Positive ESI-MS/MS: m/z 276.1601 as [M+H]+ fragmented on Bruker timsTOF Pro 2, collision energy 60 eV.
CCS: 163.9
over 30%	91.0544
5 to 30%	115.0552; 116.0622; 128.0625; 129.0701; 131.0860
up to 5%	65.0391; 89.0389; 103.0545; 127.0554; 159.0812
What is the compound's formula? C16H21NO3
Propose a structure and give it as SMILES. O=C(c1cccc2c1CCCC2)N1CC(O)C(CO)C1
